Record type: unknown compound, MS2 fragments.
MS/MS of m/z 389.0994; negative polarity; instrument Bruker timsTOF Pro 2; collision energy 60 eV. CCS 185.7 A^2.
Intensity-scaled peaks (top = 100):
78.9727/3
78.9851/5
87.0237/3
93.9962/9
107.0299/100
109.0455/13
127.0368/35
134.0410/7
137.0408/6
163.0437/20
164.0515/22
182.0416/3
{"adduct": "[M-H]-", "neutral_mass": "390.1061", "precursor_ion": "C16H19F2N2O5S-", "formula": "C16H20F2N2O5S", "smiles": "Cc1cc(C(=O)N(CC(=O)O)C2CCN(S(C)(=O)=O)CC2)c(F)cc1F"}
